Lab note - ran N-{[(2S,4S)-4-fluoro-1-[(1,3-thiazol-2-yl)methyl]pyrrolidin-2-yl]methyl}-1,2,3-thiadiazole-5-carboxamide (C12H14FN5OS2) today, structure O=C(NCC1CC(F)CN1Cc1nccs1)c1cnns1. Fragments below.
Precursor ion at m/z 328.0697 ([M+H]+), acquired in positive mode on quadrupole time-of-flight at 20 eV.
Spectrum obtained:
(129.083, 28)
(169.078, 45)
(199.070, 62)
(201.051, 41)
(202.058, 100)
(215.066, 50)
(300.064, 28)
(328.070, 61)
